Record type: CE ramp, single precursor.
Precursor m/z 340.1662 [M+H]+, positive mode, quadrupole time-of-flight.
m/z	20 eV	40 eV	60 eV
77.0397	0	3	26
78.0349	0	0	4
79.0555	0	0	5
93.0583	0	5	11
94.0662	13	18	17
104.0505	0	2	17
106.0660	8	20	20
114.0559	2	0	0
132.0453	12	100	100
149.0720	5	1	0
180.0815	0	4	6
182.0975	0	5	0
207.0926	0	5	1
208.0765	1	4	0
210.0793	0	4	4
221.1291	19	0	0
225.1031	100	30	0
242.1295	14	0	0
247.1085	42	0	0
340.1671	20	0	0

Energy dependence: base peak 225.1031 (C14H13N2O+) at low CE -> 132.0453 (C8H6NO+) at high CE.
Q: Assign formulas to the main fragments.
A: 247.1085 C13H15N2O3+; 242.1295 C14H16N3O+; 225.1031 C14H13N2O+; 221.1291 C12H17N2O2+; 132.0453 C8H6NO+; 106.0660 C7H8N+; 104.0505 C7H6N+; 94.0662 C6H8N+
Q: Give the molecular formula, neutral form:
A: C19H21N3O3
Q: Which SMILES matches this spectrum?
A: O=C(Nc1ccccc1)Nc1cccc(CNC(=O)C2CCOC2)c1
